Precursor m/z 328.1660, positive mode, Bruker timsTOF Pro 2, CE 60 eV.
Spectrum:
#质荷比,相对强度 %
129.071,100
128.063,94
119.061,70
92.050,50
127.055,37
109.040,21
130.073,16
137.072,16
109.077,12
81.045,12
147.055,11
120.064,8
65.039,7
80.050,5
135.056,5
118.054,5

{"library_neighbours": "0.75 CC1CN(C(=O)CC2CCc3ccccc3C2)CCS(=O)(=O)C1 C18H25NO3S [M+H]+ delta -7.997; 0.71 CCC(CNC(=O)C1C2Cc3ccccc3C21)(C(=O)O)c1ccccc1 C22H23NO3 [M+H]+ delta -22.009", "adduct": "[M+H]+", "formula": "C18H21N3O3", "rdbe": "10", "smiles": "O=C(NCC1(O)Cc2ccccc2C1)c1c[nH]nc1C1CCOC1", "name": "N-[(2-hydroxy-2,3-dihydro-1H-inden-2-yl)methyl]-3-(oxolan-3-yl)-1H-pyrazole-4-carboxamide"}
